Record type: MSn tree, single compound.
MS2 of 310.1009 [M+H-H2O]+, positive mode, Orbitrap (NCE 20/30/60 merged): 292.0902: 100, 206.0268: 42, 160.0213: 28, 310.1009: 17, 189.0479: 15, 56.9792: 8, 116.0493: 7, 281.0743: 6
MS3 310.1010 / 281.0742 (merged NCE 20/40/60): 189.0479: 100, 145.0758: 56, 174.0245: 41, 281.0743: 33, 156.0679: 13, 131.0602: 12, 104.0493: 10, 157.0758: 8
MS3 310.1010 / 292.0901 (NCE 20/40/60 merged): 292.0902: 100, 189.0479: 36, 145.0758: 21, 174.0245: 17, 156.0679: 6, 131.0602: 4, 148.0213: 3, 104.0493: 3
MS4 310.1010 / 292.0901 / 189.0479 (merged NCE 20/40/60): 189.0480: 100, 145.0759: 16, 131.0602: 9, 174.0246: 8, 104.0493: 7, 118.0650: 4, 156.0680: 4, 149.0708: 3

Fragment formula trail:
C17H16N3OS+, minus CH3N gives C16H13N2OS+
C17H16N3OS+, minus H2O gives C17H14N3S+, minus C7H5N gives C10H9N2S+
Formula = C17H17N3O2S
Smiles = Cn1cccc1C(O)CNC(=O)c1csc(-c2ccccc2)n1
